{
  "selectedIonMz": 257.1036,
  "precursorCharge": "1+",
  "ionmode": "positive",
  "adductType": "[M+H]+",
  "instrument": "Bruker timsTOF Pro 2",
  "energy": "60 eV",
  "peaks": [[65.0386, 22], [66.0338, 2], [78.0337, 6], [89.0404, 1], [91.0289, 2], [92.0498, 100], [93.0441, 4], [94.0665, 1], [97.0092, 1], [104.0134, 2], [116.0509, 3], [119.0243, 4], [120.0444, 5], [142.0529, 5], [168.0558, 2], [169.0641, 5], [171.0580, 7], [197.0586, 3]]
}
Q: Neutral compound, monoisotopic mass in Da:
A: 256.0960
Q: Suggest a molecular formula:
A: C13H12N4O2
Q: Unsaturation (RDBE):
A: 10
Q: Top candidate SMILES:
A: Cc1ncccc1C(=O)Nc1cccc(C(N)=O)n1
